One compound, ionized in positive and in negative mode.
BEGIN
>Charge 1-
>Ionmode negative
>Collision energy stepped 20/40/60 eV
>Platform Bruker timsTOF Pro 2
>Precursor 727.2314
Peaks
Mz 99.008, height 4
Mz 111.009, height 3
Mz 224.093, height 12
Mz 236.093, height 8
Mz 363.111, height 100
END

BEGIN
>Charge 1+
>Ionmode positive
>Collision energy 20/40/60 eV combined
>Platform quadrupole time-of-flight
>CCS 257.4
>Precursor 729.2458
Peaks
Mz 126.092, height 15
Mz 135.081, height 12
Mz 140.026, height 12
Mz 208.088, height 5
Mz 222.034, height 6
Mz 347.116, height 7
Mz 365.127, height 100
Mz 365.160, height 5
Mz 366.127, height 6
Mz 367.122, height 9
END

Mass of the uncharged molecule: 364.1193 from 727.2314 as [2M-H]-; 364.1193 from 729.2458 as [2M+H]+.
Q: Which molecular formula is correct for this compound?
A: C18H21ClN2O4
Q: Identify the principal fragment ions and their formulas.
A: from the [2M+H]+ precursor, 365.127 C18H22ClN2O4+, 347.116 C18H20ClN2O3+, 140.026 C7H7ClN+, 135.081 C9H11O+, 126.092 C7H12NO+
Q: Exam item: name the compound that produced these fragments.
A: 4-[1-(2-chlorophenyl)-5-oxopyrrolidine-3-amido]cyclohexane-1-carboxylic acid
Q: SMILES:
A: OC(=O)C1CCC(NC(=O)C2CC(=O)N(c3ccccc3Cl)C2)CC1
